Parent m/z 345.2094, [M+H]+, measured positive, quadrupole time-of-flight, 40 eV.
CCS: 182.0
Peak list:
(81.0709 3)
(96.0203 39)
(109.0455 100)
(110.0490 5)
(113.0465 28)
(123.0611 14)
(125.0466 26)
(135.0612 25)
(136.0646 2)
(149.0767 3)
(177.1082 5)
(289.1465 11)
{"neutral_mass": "344.2012", "diagnostic_ions": "109.0455 = fluorobenzyl", "formula": "C19H25FN4O", "smiles": "CC1(Cc2ccc(F)cc2)CCCN1C(=O)c1ncn(C(C)(C)C)n1"}
